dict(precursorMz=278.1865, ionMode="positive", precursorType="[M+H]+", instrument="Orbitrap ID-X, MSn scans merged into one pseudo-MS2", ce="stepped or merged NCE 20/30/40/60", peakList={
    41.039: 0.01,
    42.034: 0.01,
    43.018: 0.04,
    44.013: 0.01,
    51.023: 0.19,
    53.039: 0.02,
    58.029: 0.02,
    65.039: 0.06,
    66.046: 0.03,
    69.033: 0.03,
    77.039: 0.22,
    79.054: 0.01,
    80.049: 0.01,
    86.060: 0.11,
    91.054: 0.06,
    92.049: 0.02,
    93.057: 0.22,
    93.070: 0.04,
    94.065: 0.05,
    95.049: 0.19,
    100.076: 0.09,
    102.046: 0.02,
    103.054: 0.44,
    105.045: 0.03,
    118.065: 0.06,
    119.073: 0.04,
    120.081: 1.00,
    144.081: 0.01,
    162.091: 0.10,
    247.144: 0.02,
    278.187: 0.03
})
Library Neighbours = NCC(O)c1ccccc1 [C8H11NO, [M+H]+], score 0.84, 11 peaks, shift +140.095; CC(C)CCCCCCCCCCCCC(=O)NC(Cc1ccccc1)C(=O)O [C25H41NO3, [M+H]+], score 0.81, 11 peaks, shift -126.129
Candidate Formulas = C15H23N3O2 (+0.7 ppm), C12H24FN3O3 (-3.4 ppm), C10H24ClN7 (+3.8 ppm); 4 CHNOPSFCl formulas within 5 ppm
Formula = C15H23N3O2
Smiles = CNCCCC(=O)NC(C)c1cccc(NC(C)=O)c1
